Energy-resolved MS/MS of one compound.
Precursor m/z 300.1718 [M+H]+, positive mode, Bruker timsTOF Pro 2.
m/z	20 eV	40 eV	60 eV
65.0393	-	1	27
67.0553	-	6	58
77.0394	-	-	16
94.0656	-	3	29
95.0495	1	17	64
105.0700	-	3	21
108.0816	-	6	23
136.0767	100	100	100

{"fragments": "136.0767 C8H10NO+; 108.0816 C7H10N+; 105.0700 C8H9+; 95.0495 C6H7O+; 94.0656 C6H8N+; 77.0394 C6H5+; 67.0553 C5H7+; 65.0393 C5H5+", "formula": "C17H21N3O2", "smiles": "Cc1nc2c(o1)CCCC2NCc1ccc(CC(N)=O)cc1"}
